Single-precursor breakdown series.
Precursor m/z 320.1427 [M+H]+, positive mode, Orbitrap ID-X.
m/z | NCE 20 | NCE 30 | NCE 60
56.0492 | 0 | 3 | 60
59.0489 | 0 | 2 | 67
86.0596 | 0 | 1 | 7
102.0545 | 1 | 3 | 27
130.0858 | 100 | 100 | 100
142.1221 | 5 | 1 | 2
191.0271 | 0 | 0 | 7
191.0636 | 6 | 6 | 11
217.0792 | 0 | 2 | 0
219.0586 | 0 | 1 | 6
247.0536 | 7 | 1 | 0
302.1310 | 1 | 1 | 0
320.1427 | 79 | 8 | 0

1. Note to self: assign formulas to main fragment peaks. 191.0636 C10H11N2S+, 130.0858 C6H12NO2+, 102.0545 C4H8NO2+, 59.0489 C3H7O+, 56.0492 C3H6N+
2. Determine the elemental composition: C16H21N3O2S
3. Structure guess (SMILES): CCOCC(=O)NCCn1nc(-c2cccs2)cc1C1CC1
